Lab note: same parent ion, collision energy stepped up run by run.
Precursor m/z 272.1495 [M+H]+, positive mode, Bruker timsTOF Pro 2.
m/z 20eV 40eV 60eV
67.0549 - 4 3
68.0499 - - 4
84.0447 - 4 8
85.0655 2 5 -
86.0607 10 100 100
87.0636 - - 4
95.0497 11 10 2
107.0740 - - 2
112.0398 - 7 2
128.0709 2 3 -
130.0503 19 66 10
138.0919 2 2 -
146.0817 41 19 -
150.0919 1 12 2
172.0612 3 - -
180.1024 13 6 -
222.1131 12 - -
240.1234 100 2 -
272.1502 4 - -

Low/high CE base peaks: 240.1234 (C12H18NO4+) / 86.0607 (C4H8NO+).
Anyone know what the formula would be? C13H21NO5. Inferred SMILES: COC1(CC(=O)N2CCOCC2CC(=O)O)CCC1.
